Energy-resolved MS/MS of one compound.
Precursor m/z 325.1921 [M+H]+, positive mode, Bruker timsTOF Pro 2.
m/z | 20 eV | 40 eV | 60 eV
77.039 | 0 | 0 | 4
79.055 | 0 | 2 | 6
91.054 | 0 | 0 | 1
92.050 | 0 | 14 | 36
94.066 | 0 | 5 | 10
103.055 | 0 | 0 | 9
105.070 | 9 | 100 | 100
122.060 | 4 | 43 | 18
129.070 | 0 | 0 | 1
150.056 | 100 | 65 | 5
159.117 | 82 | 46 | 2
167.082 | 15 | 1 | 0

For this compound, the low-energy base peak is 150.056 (C8H8NO2+) and the high-energy base peak is 105.070 (C8H9+).
{"fragments": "167.082 C8H11N2O2+; 159.117 C12H15+; 150.056 C8H8NO2+; 122.060 C7H8NO+; 105.070 C8H9+; 94.066 C6H8N+; 92.050 C6H6N+", "formula": "C20H24N2O2", "smiles": "Cc1cccc(C2(NC(=O)Cn3cccc(C)c3=O)CCCC2)c1"}
